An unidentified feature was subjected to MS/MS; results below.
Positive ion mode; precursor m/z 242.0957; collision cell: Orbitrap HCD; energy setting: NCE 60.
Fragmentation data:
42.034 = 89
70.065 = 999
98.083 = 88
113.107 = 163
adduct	[M+H]+
neutral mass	241.0885
precursor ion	C10H16N3O2S+
fragments	113.107 C6H13N2+, 98.083 C5H10N2+, 70.065 C4H8N+, 42.034 C2H4N+
formula	C10H15N3O2S
rdbe	5
groups	carboxylic acid; tertiary amine; piperazine; thiazole
smiles	CN1CCN(Cc2nc(C(=O)O)cs2)CC1
